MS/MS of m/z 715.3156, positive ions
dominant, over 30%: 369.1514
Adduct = [2M+Na]+
Neutral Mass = 346.1617
Formula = C15H21F3N4O2
Instrument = Bruker timsTOF Pro 2
Collision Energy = 40 eV
Ccs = 260.0
